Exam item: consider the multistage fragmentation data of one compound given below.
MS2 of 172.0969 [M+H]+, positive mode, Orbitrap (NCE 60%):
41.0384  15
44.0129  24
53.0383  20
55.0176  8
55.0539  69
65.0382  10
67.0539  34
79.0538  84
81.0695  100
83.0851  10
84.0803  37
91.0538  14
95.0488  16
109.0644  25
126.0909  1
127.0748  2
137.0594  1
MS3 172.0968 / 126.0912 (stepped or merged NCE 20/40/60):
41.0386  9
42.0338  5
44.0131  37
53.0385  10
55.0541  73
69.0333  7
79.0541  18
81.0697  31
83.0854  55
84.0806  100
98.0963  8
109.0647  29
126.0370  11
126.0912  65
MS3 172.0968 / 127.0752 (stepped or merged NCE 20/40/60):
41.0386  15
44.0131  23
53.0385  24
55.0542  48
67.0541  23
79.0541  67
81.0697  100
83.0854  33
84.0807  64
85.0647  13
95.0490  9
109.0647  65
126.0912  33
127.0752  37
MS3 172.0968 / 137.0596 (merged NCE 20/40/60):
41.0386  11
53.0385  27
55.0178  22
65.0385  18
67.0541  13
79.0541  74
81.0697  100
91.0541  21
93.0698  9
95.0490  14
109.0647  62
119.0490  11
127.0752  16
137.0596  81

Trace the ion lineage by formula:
C8H14NO3+, minus CH2O2 gives C7H12NO+
C8H14NO3+, minus CH3NO gives C7H11O2+
C8H14NO3+, minus H5NO gives C8H9O2+
{"formula": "C8H13NO3", "name": "3-(2-methyl-5-oxopyrrolidin-2-yl)propanoic acid", "smiles": "CC1(CCC(=O)O)CCC(=O)N1"}
